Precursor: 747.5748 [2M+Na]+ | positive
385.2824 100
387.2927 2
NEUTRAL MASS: 362.2933
FORMULA: C22H38N2O2
FRAGMENTS: 385.2824 C22H38N2NaO2+
RDBE: 5
INSTRUMENT: Bruker timsTOF Pro 2
COLLISION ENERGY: 40 eV
CCS: 275.3
